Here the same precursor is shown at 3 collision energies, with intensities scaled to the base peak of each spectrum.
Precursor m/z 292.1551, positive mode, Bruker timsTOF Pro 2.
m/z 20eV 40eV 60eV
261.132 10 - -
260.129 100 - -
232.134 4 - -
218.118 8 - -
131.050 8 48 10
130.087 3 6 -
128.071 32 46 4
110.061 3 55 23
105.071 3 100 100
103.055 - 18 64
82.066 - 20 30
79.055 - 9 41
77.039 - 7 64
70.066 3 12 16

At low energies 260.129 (C15H18NO3+) dominates the spectrum; 105.071 (C8H9+) does so at high energies.
Precursor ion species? [M+H]+. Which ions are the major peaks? 260.129 C15H18NO3+; 131.050 C9H7O+; 128.071 C6H10NO2+; 110.061 C6H8NO+; 105.071 C8H9+; 103.055 C8H7+; 82.066 C5H8N+; 79.055 C6H7+. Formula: C16H21NO4. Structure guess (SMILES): COCc1cccc(CC(=O)N2CCCC2CC(=O)O)c1.
